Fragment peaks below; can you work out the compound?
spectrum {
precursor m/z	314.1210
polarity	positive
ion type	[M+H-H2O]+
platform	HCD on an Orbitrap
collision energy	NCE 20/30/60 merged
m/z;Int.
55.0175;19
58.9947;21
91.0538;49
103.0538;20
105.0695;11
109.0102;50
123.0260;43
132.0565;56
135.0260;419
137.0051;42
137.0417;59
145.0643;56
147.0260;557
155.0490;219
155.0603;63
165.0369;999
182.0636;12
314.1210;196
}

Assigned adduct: [M+H-H2O]+. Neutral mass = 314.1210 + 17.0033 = 331.1243 Da.
28 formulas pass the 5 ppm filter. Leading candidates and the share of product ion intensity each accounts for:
C18H21NO3S +0.2 ppm, 97%
C15H22FNO4S -3.2 ppm, 92%
C12H22N5O2PS +3.3 ppm, 100%
C11H18FN7O2S +4.9 ppm, 100%
Result: C18H21NO3S (+0.2 ppm, RDBE 9). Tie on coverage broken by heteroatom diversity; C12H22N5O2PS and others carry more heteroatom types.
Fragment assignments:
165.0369 C9H9OS+, loss of C9H11NO
147.0260 C9H7S+, loss of C9H13NO2
137.0417 C8H9S+, loss of C10H11NO2
135.0260 C8H7S+, loss of C10H13NO2
132.0565 C9H8O+, loss of C9H12NOS
Fragments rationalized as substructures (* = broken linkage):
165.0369 *C(=O)c1ccccc1SCC
137.0417 *c1ccccc1SCC
135.0260 *c1ccccc1SCC
132.0565 *CC1(*)CCCc2occc21
These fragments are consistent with 2-(ethylsulfanyl)-N-[(4-hydroxy-4,5,6,7-tetrahydro-1-benzofuran-4-yl)methyl]benzamide, C18H21NO3S (CCSc1ccccc1C(=O)NCC1(O)CCCc2occc21).
